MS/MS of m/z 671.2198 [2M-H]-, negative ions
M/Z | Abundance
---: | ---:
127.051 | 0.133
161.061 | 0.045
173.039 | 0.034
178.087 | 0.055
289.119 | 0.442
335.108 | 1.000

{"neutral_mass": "336.1144", "formula": "C16H20N2O4S", "fragments": "289.119 C15H17N2O4-, 178.087 C10H12NO2-, 173.039 C6H9N2O2S-, 161.061 C10H9O2-, 127.051 C5H7N2O2-", "smiles": "c1ccccc1CC(CNC(=O)C1CSCN1C(C)=O)C(=O)O", "name": "3-[(3-acetyl-1,3-thiazolidin-4-yl)formamido]-2-benzylpropanoic acid", "instrument": "Bruker timsTOF Pro 2", "collision_energy": "20/40/60 eV combined", "ccs": "264.9"}
